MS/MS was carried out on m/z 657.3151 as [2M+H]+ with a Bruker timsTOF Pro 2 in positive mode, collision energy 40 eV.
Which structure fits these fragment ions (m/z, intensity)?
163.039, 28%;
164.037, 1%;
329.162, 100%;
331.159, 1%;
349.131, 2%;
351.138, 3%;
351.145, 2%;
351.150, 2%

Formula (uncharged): C17H20N4O3
Assign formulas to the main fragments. 329.162 C17H21N4O3+; 163.039 C9H7O3+
Anyone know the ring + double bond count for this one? 10
Molecular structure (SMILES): Cn1cnnc1C1CCN(C(=O)c2cccc3c2OCCO3)CC1
Identify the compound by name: 1-(2,3-dihydro-1,4-benzodioxine-5-carbonyl)-4-(4-methyl-4H-1,2,4-triazol-3-yl)piperidine
